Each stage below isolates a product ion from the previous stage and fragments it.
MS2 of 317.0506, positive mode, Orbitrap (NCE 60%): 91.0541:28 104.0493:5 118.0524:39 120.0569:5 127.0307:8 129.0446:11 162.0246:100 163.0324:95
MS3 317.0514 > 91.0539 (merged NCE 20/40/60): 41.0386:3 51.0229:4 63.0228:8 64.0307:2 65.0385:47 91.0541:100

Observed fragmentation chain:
C16H14ClN2OS+ -(C9H7ClN2OS)-> C7H7+
{"adduct": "[M+H]+", "formula": "C16H13ClN2OS", "smiles": "Clc1ccc(OCCSc2ncnc3ccccc23)cc1"}
